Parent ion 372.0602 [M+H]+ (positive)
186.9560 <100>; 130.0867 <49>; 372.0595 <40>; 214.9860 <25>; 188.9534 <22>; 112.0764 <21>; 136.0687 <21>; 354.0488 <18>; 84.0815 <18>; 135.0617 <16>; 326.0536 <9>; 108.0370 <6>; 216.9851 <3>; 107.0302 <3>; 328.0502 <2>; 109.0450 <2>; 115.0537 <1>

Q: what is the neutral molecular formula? C16H19BrFNO3. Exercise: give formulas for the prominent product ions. 214.9860 C9H9BrF+, 186.9560 C7H5BrF+, 136.0687 C9H9F+, 130.0867 C6H12NO2+, 112.0764 C6H10NO+. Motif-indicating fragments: 109.0450 = fluorobenzyl, 84.0815 = tetrahydropyridinium (piperidine type). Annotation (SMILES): CC(Cc1ccc(F)c(Br)c1)C(=O)N1CCCC(C(=O)O)C1. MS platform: Bruker timsTOF Pro 2. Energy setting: stepped 20/40/60 eV. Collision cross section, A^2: 171.5.
